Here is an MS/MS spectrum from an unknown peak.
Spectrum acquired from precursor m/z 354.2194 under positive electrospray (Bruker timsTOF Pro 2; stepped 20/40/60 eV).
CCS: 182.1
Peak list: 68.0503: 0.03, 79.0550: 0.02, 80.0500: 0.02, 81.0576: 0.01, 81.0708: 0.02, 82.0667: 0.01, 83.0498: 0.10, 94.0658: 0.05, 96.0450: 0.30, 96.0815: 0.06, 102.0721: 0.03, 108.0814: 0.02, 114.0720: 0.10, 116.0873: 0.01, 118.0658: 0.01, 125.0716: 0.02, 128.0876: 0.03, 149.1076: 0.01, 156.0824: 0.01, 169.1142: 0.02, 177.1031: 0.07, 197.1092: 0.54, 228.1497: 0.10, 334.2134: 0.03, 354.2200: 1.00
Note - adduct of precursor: [M+H]+. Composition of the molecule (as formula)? C18H28FN3O3. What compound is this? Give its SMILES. Cc1cc(CN2CC(F)CC2CN(C)C(=O)CCC2CCOC2)on1.
